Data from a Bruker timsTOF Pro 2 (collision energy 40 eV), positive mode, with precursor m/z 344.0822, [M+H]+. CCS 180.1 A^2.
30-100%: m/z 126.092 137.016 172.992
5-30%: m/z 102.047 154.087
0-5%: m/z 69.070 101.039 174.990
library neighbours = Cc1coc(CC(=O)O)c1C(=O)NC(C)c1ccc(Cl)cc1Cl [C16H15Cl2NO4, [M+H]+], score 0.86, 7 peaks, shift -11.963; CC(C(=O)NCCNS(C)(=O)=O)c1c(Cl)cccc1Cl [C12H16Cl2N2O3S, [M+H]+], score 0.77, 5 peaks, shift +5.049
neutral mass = 343.0742
candidate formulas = C15H11ClFN7 (+0.2 ppm), C12H20ClFNO5P (-0.7 ppm), C16H19Cl2NO3 (+2.1 ppm), C10H16F6NO3P (-6.6 ppm); 92 CHNOPSFCl formulas within 10 ppm
formula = C16H19Cl2NO3
precursor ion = C16H20Cl2NO3+
fragments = 172.992 C8H7Cl2+, 137.016 C8H6Cl+, 126.092 C7H12NO+
smiles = CC(c1ccc(Cl)c(Cl)c1)N(C)C(=O)C1CCC(C(=O)O)C1
